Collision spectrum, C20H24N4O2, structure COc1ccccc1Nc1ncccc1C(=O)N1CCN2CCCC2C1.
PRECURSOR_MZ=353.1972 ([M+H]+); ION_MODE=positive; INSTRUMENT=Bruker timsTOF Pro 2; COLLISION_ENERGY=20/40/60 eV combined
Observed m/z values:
strong (> 30 %): 212.059 [C12H8N2O2+],353.199 [C20H25N4O2+],227.083 [C13H11N2O2+],184.064 [C11H8N2O+]. medium (5–30 %): 155.061 [C10H7N2+],156.069 [C10H8N2+],127.124 [C7H15N2+]. weak (≤ 5 %): 183.056 [C11H7N2O+].
